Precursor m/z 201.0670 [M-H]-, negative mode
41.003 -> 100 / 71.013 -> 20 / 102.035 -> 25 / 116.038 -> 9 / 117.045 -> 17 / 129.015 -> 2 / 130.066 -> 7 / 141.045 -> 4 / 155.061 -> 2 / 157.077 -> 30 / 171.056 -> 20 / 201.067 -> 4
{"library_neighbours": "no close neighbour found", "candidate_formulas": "C11H10N2O2 (+0.2 ppm), C8H14ClF3 (+3.3 ppm), C6H13F3N2S (-4.3 ppm), C6H11ClN6 (+4.5 ppm)", "formula": "C11H10N2O2", "neutral_losses": "CH2O (formaldehyde) to 171.056, CO2 (carbon dioxide) to 157.077", "groups": "carboxylic acid, aniline nitrogen, nitrile, benzene ring", "smiles": "N#Cc1ccccc1N1CC(C(=O)O)C1", "instrument": "Orbitrap ID-X", "collision_energy": "30% (normalized)"}
